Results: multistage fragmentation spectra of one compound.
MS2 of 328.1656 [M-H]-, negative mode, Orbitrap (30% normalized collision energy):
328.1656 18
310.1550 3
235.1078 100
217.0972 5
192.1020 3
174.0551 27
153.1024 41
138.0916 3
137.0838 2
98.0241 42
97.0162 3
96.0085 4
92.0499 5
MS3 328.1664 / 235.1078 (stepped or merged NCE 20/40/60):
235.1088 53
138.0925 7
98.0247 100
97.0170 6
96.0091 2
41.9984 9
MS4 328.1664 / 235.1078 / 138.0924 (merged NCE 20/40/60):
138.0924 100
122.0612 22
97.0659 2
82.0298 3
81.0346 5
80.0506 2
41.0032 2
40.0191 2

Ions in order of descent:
C18H22N3O3-, minus C6H7N gives C12H15N2O3-, minus C4H3NO2 gives C8H12NO-
FORMULA	C18H23N3O3
SMILES	N(NC(=O)CCC(=O)Nc1ccccc1)=C1CC(=O)CC(C)(C)C1
